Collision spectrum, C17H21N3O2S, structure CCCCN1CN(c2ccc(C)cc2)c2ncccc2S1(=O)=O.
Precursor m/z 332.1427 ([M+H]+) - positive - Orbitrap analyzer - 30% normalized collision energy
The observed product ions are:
**low abundance (below 5%)** 125.017 [C5H5N2S+]	195.091 [C13H11N2+]	201.048 [C11H9N2S+]	219.059 [C11H11N2OS+]
**less abundant (5-30%)** 44.049 [C2H6N+]	183.092 [C12H11N2+]	198.079	230.051 [C12H10N2OS+]
**abundant (above 30% of base peak)** 86.096 [C5H12N+]	199.086	229.043 [C12H9N2OS+]	247.053 [C12H11N2O2S+]	332.142 [C17H22N3O2S+]
